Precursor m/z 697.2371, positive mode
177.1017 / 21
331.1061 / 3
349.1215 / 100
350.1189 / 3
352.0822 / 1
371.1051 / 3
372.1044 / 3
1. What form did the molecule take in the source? [2M+H]+
2. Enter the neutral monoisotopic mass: 348.1144
3. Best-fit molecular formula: C17H20N2O4S
4. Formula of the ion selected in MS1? C34H41N4O8S2+
5. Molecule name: 3-({[3-(2-oxopyrrolidin-1-yl)phenyl]carbamoyl}methyl)thiolane-3-carboxylic acid
6. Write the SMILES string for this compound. O=C(CC1(C(=O)O)CCSC1)Nc1cccc(N2CCCC2=O)c1
7. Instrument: Bruker timsTOF Pro 2
8. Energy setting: 20 eV
9. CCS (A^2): 249.9
